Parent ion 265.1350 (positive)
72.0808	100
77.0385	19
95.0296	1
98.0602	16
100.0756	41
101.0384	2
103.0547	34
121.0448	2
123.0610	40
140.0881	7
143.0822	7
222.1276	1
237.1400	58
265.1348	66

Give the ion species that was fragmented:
[M+H-NH3]+
Which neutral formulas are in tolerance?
C15H24NO2P (-0.7 ppm), C14H20FN3O2 (+1.1 ppm), C12H19F4N3 (+9.8 ppm); 13 CHNOPSFCl formulas within 10 ppm
Which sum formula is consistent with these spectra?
C14H20FN3O2
Suggested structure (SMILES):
C(CNC(=O)NCC(C)(C)C(N)=O)c1cccc(F)c1
MS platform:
Bruker timsTOF Pro 2
CE:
stepped 20/40/60 eV
Collision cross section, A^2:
155.1
